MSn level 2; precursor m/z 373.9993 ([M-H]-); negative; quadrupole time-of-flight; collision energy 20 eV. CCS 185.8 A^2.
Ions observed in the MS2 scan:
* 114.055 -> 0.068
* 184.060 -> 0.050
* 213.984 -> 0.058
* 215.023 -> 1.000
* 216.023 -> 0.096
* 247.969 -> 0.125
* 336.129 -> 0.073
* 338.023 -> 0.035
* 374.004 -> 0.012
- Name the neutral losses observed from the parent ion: ClH (hydrogen chloride) to 338.023
- Candidate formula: C13H14Cl2F3NO2S
- Translate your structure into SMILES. O=C(CSCc1ccc(Cl)cc1Cl)NCCC(O)C(F)(F)F
